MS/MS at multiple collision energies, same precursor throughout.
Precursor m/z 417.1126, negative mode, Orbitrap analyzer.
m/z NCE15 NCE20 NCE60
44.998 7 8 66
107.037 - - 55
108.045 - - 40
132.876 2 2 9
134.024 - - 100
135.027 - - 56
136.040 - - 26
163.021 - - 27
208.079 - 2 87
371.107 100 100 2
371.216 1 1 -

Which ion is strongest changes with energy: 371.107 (C19H19N2O4S-) at the low end, 134.024 (C7H4NO2-) at the high end.
In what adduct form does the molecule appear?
[M+HCOO]-
What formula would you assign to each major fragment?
371.107 C19H19N2O4S-; 208.079 C11H14NOS-; 163.021 C9H7OS-; 136.040 C7H6NO2-; 135.027 C8H7S-; 134.024 C7H4NO2-; 108.045 C6H6NO-; 107.037 C6H5NO-
Assigned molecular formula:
C19H20N2O4S
Structural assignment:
CN(C)C(=O)c1cc2c(s1)CCC(C(=O)Nc1ccc3c(c1)OCO3)C2
Compound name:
N5-(2H-1,3-BENZODIOXOL-5-YL)-N2,N2-DIMETHYL-4,5,6,7-TETRAHYDRO-1-BENZOTHIOPHENE-2,5-DICARBOXAMIDE
